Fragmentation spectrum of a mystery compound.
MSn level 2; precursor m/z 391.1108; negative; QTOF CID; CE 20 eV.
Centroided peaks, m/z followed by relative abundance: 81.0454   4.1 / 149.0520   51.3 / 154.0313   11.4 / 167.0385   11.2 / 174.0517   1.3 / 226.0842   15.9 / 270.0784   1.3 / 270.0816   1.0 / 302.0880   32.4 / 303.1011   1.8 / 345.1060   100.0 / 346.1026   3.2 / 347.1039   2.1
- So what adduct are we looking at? [M+HCOO]-
- Molecular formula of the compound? C14H15FN8S
- Enter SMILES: Cc1ccc(F)c(-n2nnnc2CSc2nnc(N)n2C2CC2)c1
